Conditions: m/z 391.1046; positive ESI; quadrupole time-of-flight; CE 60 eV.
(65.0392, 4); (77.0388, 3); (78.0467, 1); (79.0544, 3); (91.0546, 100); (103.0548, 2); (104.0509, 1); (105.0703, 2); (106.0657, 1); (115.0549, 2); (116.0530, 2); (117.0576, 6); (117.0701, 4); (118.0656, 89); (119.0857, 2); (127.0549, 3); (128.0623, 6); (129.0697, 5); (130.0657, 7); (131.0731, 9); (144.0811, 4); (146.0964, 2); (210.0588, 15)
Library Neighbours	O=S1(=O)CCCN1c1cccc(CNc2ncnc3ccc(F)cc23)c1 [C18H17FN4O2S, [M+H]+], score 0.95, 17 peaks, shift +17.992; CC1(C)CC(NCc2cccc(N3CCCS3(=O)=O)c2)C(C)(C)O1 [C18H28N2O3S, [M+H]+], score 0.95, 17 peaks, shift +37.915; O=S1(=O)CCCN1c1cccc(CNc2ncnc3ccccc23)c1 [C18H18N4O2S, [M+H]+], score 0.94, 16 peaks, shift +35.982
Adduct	[M+H]+
Formula	C18H16F2N4O2S
Fragments	210.0588 C10H12NO2S+; 144.0811 C10H10N+; 129.0697 C10H9+; 118.0656 C8H8N+; 117.0701 C9H9+; 91.0546 C7H7+; 77.0388 C6H5+
Smiles	O=S1(=O)CCCN1c1cccc(CNc2ncnc3cc(F)c(F)cc23)c1
